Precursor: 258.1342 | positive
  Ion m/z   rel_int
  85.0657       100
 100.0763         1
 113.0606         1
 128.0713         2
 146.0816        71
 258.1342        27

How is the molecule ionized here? [M+H]+
Candidate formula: C12H19NO5
Connectivity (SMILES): OC1(C(=O)O)CCCN(C(=O)C2(C)CCCO2)C1
Compound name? 3-hydroxy-1-(2-methyloxolane-2-carbonyl)piperidine-3-carboxylic acid
Which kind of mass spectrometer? Bruker timsTOF Pro 2
Energy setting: 20 eV
CCS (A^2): 153.9
